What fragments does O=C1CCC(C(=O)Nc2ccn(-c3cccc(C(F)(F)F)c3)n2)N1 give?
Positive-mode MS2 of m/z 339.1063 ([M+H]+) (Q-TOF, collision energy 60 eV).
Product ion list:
peak	m/z	相対強度	帰属
1	84.0448	100	C4H6NO+
2	132.0686	30
3	145.0266	55	C7H4F3+
4	166.0472	39
5	172.0374	31
6	181.0578	25
7	184.0382	21
8	191.0423	45
9	211.0491	26
10	228.0753	58	C10H9F3N3+
11	238.0601	33	C13H8N3O2+
12	266.0912	22	C13H11F3N3+
CCS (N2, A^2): 182.1
